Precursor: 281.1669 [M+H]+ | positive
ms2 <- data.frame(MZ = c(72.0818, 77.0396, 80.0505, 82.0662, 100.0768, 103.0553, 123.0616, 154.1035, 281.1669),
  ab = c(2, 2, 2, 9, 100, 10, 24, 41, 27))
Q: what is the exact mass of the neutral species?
280.1587
Give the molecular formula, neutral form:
C15H21FN2O2
SMILES:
CC1OCCNC1C(=O)N(C)CCc1ccc(F)cc1
Which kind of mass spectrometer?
Bruker timsTOF Pro 2
Energy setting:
stepped 20/40/60 eV
